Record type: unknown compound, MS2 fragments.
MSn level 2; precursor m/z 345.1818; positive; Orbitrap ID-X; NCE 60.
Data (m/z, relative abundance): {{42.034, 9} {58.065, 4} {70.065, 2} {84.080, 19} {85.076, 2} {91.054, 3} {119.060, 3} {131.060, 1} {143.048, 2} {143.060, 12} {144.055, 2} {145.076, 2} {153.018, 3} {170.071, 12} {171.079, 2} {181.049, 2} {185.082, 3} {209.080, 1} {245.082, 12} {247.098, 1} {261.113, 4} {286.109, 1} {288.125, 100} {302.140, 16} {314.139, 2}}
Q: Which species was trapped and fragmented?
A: [M+H]+
Q: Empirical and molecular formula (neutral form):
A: C20H20N6
Q: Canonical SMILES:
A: CN1CCN(c2nc3ccccc3c3nc(-c4ccccc4)nn23)CC1
